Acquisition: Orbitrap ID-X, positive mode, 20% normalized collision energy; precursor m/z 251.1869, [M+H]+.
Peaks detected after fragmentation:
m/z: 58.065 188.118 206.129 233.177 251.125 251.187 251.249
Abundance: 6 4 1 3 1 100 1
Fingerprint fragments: 58.065 = dimethyliminium. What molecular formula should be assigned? C13H22N4O. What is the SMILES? CCc1cc(N2CCC(O)(CN(C)C)C2)ncn1.
